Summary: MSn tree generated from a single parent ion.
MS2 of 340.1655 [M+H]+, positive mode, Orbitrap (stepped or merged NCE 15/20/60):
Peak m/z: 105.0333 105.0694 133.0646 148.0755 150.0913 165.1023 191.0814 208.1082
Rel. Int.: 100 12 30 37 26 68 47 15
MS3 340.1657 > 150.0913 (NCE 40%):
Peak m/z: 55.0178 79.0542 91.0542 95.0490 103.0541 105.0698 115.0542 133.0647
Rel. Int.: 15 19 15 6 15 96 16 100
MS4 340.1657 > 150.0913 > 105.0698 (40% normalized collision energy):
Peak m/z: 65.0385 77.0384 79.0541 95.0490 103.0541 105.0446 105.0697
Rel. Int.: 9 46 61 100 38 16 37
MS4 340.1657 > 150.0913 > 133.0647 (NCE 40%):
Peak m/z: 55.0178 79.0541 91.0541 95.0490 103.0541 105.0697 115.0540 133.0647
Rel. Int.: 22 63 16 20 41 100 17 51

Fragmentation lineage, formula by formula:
C19H22N3O3+ -(C10H10N2O2)-> C9H12NO+ -(CH3NO)-> C8H9+
C19H22N3O3+ -(C10H10N2O2)-> C9H12NO+ -(H3N)-> C9H9O+
Formula: C19H21N3O3
Smiles: O=C(NCCNC(=O)c1ccccc1)NC1c2ccccc2CC1O
